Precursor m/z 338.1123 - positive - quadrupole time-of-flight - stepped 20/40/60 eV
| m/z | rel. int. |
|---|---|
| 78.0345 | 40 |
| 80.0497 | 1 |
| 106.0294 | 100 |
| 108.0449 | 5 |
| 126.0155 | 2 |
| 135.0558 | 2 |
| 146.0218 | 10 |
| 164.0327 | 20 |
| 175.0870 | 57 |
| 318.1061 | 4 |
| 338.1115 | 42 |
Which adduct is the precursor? [M+H]+. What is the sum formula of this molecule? C16H14F3N3O2. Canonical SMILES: O=C(c1cccnc1)N1CCC(Oc2ccc(C(F)(F)F)cn2)C1.
